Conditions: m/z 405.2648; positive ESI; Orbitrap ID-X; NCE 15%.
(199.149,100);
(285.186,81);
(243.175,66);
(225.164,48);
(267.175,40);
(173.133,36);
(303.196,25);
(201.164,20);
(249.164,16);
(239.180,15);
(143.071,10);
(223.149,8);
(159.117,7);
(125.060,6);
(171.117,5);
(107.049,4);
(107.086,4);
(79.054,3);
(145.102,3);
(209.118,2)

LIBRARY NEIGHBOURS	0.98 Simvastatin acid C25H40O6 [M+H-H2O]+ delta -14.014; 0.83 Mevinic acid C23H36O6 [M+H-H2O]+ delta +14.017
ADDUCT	[M+H]+
NEUTRAL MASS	404.2563
FORMULA	C24H36O5
FRAGMENTS	285.186 C19H25O2+; 267.175 C19H23O+; 243.175 C17H23O+; 225.164 C17H21+; 199.149 C15H19+
NP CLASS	Polyketides / Cyclic polyketides
NAME	lovastatin
SMILES	CCC(C)C(=O)OC1CC(C)C=C2C=CC(C)C(CCC3CC(O)CC(=O)O3)C21
REPORTED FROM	Aspergillus terreus, Monascus ruber, Monascus purpureus, Monascus pilosus and others
